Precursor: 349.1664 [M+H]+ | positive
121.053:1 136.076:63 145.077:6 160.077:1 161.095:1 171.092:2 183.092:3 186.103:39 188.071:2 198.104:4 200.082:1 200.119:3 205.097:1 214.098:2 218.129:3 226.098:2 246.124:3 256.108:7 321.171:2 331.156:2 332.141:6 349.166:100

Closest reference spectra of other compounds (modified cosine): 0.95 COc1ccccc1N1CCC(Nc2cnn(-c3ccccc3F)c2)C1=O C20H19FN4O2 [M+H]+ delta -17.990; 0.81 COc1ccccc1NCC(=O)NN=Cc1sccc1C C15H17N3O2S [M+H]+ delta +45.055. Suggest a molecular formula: C20H20N4O2. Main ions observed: 332.141 C20H18N3O2+, 256.108 C14H14N3O2+, 198.104 C12H12N3+, 186.103 C11H12N3+, 145.077 C9H9N2+, 136.076 C8H10NO+. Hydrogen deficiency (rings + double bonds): 13. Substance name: 1-(2-methoxyphenyl)-3-[(1-phenyl-1H-pyrazol-4-yl)amino]pyrrolidin-2-one. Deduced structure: COc1ccccc1N1CCC(Nc2cnn(-c3ccccc3)c2)C1=O. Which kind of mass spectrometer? Bruker timsTOF Pro 2. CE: 20 eV. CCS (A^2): 190.5.
